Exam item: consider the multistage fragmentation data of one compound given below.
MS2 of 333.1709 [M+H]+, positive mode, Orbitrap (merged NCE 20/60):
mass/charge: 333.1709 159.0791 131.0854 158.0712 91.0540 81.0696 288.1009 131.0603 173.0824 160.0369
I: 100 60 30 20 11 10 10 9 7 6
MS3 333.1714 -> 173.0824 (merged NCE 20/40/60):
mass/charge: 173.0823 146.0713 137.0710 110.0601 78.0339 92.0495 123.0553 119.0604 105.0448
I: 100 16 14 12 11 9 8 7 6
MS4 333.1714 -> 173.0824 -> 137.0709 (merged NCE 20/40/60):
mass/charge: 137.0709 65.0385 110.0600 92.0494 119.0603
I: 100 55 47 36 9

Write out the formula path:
C20H21N4O+ -(C11H12O)-> C9H9N4+
What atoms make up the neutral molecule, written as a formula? C20H20N4O. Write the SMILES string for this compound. Cc1ccccc1C1(C(=O)NCc2ccc(-n3ccnc3)nc2)CC1.
